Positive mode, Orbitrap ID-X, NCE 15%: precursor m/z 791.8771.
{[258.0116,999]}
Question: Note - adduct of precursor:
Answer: [M+H]+
Question: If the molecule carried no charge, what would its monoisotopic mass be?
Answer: 790.8698
Question: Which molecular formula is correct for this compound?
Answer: C18H24I3N3O8
Question: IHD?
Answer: 7
Question: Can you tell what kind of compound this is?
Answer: Benzoic acids and derivatives
Question: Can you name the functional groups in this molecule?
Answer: amide; alcohol; benzene ring
Question: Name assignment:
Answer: ioxilan
Question: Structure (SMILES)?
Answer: CC(=O)N(CC(O)CO)c1c(I)c(C(=O)NCCO)c(I)c(C(=O)NCC(O)CO)c1I
